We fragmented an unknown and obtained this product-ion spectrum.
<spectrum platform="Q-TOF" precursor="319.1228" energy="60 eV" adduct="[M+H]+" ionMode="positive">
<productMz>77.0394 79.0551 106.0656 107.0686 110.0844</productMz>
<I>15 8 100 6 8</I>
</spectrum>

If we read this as [M+H]+, the neutral should be 319.1228 - 1.0073 = 318.1155 Da.
Formula: C15H18N4O2S, +1.5 ppm, RDBE 9 (one of 60 candidates at 10 ppm).
Here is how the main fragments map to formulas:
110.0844 C6H10N2+, loss of C9H9N2O2S
106.0656 C7H8N+, loss of C8H11N3O2S
79.0551 C6H7+, loss of C9H12N4O2S
77.0394 C6H5+, loss of C9H14N4O2S; phenyl
Product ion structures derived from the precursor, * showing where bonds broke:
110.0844 *c1c[nH]c(C(C)C)n1
106.0656 *CN(*)c1ccccc1
79.0551 *c1ccccc1
77.0394 *c1ccccc1
Best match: CC(C)c1nc(S(=O)(=O)N(CCC#N)c2ccccc2)c[nH]1 [C15H18N4O2S]
